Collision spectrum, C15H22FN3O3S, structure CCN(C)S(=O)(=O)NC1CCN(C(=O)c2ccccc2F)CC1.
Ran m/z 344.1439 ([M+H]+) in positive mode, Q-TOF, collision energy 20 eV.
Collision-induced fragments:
  123.024   27 <C7H4FO+>
  206.098   5 <C12H13FNO+>
  285.071   100 <C12H14FN2O3S+>
  287.069   6
  344.145   2 <C15H23FN3O3S+>
